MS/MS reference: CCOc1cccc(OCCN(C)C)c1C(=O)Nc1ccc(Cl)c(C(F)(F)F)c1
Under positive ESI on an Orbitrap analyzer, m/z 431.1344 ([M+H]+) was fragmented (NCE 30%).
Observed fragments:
    72.081 -> 100 "C4H10N+"
    74.060 -> 6 "C3H8NO+"
    236.129 -> 4 "C13H18NO3+"
